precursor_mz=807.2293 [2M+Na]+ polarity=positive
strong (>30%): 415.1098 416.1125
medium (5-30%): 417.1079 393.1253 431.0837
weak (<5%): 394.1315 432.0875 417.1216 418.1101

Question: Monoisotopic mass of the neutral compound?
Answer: 392.1195
Question: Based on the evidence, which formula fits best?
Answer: C22H20N2O3S
Question: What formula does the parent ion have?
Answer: C44H40N4NaO6S2+
Question: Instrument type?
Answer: Bruker timsTOF Pro 2
Question: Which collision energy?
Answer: 20 eV
Question: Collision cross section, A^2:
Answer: 279.2
